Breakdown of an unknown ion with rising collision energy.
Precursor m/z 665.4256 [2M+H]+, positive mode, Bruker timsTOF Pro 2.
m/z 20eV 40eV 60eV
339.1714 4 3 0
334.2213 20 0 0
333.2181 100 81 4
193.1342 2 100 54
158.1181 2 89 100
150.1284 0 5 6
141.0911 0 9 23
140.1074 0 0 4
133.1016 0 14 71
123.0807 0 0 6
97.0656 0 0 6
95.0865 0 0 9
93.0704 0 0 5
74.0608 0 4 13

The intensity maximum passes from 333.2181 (C19H29N2O3+) at low energy to 158.1181 (C8H16NO2+) at high energy.
Q: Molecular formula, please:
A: C19H28N2O3
Q: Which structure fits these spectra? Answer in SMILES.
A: Cc1cccc(C)c1CCNC(=O)NC1CCOC2(CCOC2)C1
